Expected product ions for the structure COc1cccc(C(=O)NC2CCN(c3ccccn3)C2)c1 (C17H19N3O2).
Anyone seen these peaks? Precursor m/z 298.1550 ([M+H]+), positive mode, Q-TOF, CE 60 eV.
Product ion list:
strong (>30%): 77.039 [C6H5+] 92.026 107.050 [C7H7O+]
medium (5-30%): 78.034 [C5H4N+] 79.054 [C6H7+] 107.061 [C6H7N2+] 131.061 [C8H7N2+] 132.068 [C8H8N2+] 135.045 [C8H7O2+]
weak (<5%): 63.024 [C5H3+] 118.065 [C8H8N+] 119.061 [C7H7N2+] 145.076 [C9H9N2+] 147.092 [C9H11N2+]
